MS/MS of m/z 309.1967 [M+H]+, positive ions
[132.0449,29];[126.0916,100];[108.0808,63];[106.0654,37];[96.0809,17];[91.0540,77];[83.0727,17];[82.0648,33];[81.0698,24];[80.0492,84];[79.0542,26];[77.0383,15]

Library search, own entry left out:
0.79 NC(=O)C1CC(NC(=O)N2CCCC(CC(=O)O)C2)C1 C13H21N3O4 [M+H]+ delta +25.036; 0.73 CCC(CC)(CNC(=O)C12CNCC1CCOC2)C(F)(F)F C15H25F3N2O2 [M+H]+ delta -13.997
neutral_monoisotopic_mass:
308.1889
Write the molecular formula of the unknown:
C20H24N2O
Diagnostic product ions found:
91.0540 = benzyl/tropylium, 77.0383 = phenyl
Which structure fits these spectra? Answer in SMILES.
O=C(CCC1CCCN1)Nc1ccccc1Cc1ccccc1
Instrument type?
Bruker timsTOF Pro 2
Collision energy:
60 eV
CCS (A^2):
169.8
